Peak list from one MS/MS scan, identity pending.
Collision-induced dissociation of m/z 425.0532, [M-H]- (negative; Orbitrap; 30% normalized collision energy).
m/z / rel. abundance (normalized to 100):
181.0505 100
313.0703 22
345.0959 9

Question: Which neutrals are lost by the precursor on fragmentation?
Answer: O3S (sulfur trioxide) to 345.0959
Question: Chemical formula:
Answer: C18H18O10S
Question: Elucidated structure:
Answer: COC(=O)c1cc(OS(=O)(=O)O)cc(OC)c1C(=O)c1c(O)cc(C)cc1OC
